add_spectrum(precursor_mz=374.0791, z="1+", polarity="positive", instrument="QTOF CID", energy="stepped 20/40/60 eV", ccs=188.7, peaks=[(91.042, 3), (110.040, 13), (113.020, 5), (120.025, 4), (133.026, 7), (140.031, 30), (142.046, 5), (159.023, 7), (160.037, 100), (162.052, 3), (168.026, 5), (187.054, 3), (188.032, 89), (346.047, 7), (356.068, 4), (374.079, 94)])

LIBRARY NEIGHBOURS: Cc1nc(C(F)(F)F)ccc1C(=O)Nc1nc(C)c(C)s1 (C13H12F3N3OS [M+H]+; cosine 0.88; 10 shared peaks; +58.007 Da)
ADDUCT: [M+H]+
NEUTRAL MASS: 373.0708
FORMULA: C15H14F3N3O3S
FRAGMENTS: 188.032 C8H5F3NO+, 160.037 C7H5F3N+, 140.031 C7H4F2N+
SMILES: CCOC(=O)c1sc(NC(=O)c2ccc(C(F)(F)F)nc2C)nc1C
